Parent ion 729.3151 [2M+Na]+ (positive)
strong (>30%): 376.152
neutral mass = 353.1627
formula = C21H23NO4
fragments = 376.152 C21H23NNaO4+
instrument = Bruker timsTOF Pro 2
collision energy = 40 eV
ccs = 246.0
